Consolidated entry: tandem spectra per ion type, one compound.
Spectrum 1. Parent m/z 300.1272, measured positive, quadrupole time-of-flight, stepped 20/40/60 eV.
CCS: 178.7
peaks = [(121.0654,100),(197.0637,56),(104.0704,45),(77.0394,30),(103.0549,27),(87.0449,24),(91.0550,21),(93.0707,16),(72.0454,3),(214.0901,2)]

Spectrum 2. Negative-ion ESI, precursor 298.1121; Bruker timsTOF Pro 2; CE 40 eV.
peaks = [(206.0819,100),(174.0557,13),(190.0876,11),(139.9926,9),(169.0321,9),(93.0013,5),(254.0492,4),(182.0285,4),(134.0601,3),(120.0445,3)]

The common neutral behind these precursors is 299.1199 from 300.1272 as [M+H]+, 299.1194 from 298.1121 as [M-H]-.
Formula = C14H21NO4S
Fragments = from the [M-H]- precursor, 254.0492 C11H12NO4S-; 190.0876 C11H12NO2-; 169.0321 C8H9O2S-; 139.9926 C6H4O2S-; 93.0013 C2H5O2S-
Name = N-{1-[4-(ethanesulfonyl)phenyl]ethyl}-3-methoxypropanamide
Smiles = CCS(=O)(=O)c1ccc(C(C)NC(=O)CCOC)cc1
